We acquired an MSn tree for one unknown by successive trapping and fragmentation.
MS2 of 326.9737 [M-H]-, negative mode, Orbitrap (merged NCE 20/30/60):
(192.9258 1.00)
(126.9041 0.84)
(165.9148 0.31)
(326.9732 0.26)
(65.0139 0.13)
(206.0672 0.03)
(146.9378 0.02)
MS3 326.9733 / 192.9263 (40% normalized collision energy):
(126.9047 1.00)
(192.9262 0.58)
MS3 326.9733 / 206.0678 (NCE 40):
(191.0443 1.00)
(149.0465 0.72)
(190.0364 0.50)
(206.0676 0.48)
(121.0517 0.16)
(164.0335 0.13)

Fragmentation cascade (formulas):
C10H8IN4O-, minus C7H6N2O gives C3H2IN2-
Give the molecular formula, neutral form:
C10H9IN4O
Report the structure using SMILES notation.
O=C(NCc1ccccn1)c1[nH]ncc1I
